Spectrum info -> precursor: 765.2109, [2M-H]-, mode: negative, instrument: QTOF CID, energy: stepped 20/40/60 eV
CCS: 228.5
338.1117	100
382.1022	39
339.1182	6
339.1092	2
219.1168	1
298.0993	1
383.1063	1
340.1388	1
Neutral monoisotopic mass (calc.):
383.1093
Identify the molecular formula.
C17H16F3N3O4
Identify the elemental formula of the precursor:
C34H31F6N6O8-
